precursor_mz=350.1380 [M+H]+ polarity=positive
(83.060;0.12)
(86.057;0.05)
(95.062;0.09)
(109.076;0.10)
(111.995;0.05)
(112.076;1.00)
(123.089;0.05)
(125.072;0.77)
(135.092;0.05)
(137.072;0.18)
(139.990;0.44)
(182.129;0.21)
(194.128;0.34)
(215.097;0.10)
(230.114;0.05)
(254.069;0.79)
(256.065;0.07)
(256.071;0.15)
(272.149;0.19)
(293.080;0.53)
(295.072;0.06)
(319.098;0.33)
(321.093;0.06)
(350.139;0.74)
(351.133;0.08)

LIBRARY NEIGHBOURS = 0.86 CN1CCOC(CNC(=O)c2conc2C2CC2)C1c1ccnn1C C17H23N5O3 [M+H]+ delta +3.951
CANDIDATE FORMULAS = C16H20ClN5O2 (+0.5 ppm), C10H21F2N3O8 (+3.0 ppm), C14H16F5N5 (-5.3 ppm), C9H22F3N7S2 (-6.6 ppm); 70 CHNOPSFCl formulas within 10 ppm
FORMULA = C16H20ClN5O2
FRAGMENTS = 254.069 C11H13ClN3O2+, 125.072 C6H9N2O+, 112.076 C6H10NO+
GROUPS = amide, tertiary amine, pyridine, morpholine, pyrazole, aryl chloride
SMILES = CN1CCOC(CNC(=O)c2ccncc2Cl)C1c1ccnn1C
NAME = 3-chloro-N-{[(2S,3S)-4-methyl-3-(1-methyl-1H-pyrazol-5-yl)morpholin-2-yl]methyl}pyridine-4-carboxamide
INSTRUMENT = Bruker timsTOF Pro 2
COLLISION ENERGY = 20/40/60 eV combined
CCS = 199.5
